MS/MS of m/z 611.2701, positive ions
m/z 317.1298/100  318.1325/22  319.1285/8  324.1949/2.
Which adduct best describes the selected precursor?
[2M+Na]+
Q: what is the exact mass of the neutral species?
294.1402
Proposed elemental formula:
C15H22N2O2S
Instrument:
Bruker timsTOF Pro 2
Which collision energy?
stepped 20/40/60 eV
Collision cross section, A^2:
236.8
